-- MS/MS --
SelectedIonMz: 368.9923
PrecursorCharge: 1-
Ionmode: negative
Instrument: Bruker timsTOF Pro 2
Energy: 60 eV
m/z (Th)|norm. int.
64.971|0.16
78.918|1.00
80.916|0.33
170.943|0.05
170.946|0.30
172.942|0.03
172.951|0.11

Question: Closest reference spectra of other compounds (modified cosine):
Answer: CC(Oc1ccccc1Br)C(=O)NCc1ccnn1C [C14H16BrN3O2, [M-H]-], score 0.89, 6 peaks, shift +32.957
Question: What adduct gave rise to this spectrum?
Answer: [M-H]-
Question: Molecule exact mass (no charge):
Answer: 369.9987
Question: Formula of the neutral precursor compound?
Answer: C14H15BrN2O3S
Question: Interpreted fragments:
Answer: 170.946 C6H4BrO-; 78.918 Br-; 64.971 HO2S-
Question: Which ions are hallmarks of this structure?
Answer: 78.918 = bromide
Question: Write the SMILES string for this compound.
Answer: c1cncc(CNS(=O)(=O)c2cc(Br)ccc2OCC)c1
